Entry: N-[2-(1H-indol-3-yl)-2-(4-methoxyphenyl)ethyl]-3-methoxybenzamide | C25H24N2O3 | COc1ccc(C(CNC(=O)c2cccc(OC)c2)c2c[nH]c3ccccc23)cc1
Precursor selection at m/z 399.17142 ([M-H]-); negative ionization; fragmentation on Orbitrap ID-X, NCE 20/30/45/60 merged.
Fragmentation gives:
41.99796/41 <CNO->, 116.04969/3 <C8H6N->, 150.05485/43 <C8H8NO2->, 220.07554/86 <C15H10NO->, 221.08289/4 <C15H11NO->, 399.16892/100 <C25H23N2O3->
